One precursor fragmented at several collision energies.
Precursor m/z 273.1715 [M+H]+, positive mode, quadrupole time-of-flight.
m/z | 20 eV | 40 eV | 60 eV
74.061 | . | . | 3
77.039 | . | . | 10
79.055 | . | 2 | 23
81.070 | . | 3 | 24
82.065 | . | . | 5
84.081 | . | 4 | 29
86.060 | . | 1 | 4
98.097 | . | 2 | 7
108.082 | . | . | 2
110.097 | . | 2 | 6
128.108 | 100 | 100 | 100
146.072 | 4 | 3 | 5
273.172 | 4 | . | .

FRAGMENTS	128.108 C7H14NO+; 84.081 C5H10N+; 81.070 C6H9+; 79.055 C6H7+
FORMULA	C15H20N4O
SMILES	OCC1CCCCN1Cc1nncn1-c1ccccc1
